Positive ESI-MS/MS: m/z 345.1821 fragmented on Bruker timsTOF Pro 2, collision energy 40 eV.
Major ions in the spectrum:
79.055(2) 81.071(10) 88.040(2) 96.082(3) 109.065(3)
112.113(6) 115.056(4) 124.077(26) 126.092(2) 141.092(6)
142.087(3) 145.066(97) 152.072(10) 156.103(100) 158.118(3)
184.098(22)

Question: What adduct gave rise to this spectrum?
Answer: [M+H]+
Question: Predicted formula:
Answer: C19H24N2O4
Question: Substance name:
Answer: methyl 3-methyl-1-{[(3-methyl-1-benzofuran-2-yl)methyl]carbamoyl}piperidine-4-carboxylate
Question: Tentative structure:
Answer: COC(=O)C1CCN(C(=O)NCc2oc3ccccc3c2C)CC1C
